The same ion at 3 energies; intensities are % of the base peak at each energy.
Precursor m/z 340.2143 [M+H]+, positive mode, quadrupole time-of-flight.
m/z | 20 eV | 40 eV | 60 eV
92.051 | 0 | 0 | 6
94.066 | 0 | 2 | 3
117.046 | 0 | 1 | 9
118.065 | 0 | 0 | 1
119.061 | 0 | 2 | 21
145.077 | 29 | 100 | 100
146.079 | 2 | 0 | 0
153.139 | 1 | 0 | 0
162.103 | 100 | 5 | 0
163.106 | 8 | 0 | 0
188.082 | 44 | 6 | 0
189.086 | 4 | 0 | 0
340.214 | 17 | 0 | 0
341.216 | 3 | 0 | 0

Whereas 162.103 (C9H12N3+) is the most intense fragment under gentle conditions, 145.077 (C9H9N2+) prevails under harsh ones.
Q: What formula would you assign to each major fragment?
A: 188.082 C10H10N3O+, 162.103 C9H12N3+, 145.077 C9H9N2+, 119.061 C7H7N2+
Q: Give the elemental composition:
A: C19H25N5O
Q: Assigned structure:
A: Cc1cccc2nc(CNC(=O)NC(C)CCc3cccn3C)cn12
